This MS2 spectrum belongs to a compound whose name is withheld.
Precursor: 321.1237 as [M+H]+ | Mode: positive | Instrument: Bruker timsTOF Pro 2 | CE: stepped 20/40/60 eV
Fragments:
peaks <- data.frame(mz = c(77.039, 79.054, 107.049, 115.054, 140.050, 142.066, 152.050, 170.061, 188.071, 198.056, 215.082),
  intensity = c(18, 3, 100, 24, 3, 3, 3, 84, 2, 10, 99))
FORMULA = C19H16N2O3
GROUPS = amide, phenol, benzene ring, pyridine
SMILES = O=C(NCc1ccc(O)cc1)c1cc(Oc2ccccc2)ccn1
NAME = N-[(4-hydroxyphenyl)methyl]-4-phenoxypyridine-2-carboxamide
